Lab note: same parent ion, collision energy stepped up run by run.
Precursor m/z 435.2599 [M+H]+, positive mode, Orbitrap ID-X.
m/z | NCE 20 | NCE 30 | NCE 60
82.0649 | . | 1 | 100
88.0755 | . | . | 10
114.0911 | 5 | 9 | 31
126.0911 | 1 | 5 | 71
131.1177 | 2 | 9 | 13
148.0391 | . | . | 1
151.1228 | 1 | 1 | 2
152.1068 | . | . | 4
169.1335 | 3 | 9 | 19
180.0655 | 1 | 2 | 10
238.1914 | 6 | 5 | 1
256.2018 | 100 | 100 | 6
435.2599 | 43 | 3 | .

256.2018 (C13H26N3O2+) rules the low-energy spectrum, and 82.0649 (C5H8N+) rules the high-energy one.
1. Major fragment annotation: 256.2018 C13H26N3O2+, 180.0655 C9H10NO3+, 169.1335 C9H17N2O+, 131.1177 C6H15N2O+, 126.0911 C7H12NO+, 114.0911 C6H12NO+, 82.0649 C5H8N+
2. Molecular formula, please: C22H34N4O5
3. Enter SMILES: COC(=O)c1c(C)[nH]c(C(=O)N2CCC(CC(=O)NCCN3CCOCC3)CC2)c1C
